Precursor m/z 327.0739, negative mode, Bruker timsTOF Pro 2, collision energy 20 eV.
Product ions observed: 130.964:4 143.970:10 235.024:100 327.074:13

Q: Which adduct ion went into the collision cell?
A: [M-H]-
Q: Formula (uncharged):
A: C16H16N4S2
Q: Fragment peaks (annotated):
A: 235.024 C10H9N3S2-, 143.970 C3H2N3S2-
Q: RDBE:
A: 11
Q: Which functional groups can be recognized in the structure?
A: thioether; benzene ring; pyridine
Q: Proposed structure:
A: c1ccc(CCNc2nnc(SCc3ccccn3)s2)cc1
